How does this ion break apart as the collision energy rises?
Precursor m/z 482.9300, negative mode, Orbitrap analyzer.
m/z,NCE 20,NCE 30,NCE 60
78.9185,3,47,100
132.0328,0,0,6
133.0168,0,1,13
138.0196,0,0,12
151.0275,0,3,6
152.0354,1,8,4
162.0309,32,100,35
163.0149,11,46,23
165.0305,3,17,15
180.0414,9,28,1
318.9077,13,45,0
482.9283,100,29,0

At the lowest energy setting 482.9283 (C16H13Br2N4O4-) is the base peak; at the highest, 78.9185 (Br-) is.
- Adduct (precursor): [M-H]-
- What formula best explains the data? C16H14Br2N4O4
- Compound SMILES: Cc1c(Br)cc(NCC(=O)NN=Cc2cc([N+](=O)[O-])ccc2O)cc1Br
- Compound: L67
